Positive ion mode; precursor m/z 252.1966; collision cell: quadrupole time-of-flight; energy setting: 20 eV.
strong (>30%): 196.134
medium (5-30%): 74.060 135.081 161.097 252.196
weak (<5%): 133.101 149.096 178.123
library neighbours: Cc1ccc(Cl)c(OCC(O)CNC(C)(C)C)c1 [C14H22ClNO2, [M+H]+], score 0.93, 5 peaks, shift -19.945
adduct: [M+H]+
formula: C15H25NO2
fragments: 196.134 C11H18NO2+, 161.097 C11H13O+, 149.096 C10H13O+, 135.081 C9H11O+, 74.060 C3H8NO+
neutral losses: C4H8 (butene) to 196.134
smiles: Cc1cccc(C)c1OCC(O)CNC(C)(C)C
